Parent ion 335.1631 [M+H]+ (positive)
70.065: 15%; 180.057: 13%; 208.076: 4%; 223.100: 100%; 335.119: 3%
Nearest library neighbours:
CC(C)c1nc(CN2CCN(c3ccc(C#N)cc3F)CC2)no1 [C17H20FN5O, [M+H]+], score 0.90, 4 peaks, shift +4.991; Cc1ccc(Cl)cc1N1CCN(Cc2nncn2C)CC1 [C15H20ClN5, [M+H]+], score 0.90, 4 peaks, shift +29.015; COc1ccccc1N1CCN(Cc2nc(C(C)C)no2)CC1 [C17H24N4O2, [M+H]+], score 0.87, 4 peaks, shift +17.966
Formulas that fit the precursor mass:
C17H23ClN4O (-0.6 ppm), C11H24F2N2O7 (+2.0 ppm), C20H21F3O (+4.1 ppm); 22 CHNOPSFCl formulas within 5 ppm
Empirical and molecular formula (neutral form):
C17H23ClN4O
Give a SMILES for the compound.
Cc1ccc(Cl)cc1N1CCN(Cc2nc(C(C)C)no2)CC1
MS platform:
Orbitrap ID-X
Energy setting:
NCE 30
